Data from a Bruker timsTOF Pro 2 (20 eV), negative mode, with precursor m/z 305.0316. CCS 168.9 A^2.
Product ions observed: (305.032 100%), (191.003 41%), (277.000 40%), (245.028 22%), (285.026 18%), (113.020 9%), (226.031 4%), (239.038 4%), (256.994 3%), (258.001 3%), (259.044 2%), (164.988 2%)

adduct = [M-H]-
candidate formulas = C13H8F2N4OS (+0.6 ppm), C15H12ClFN2S (-1.6 ppm), C14H11ClN2O4 (-6.1 ppm), C13H13F3OS2 (+9.4 ppm); 75 CHNOPSFCl formulas within 10 ppm
formula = C13H8F2N4OS
fragments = 285.026 C13H6FN4OS-; 277.000 C11H3F2N4OS-; 245.028 C11H3F2N4O-; 191.003 C7H3N4OS-; 113.020 C6H3F2-
groups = amide, nitrile, thioether, benzene ring, imidazole, aryl fluoride
smiles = N#Cc1c(NC(=O)c2cccc(F)c2F)nc2n1CCS2
name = N-{5-cyano-2H,3H-imidazo[2,1-b][1,3]thiazol-6-yl}-2,3-difluorobenzamide
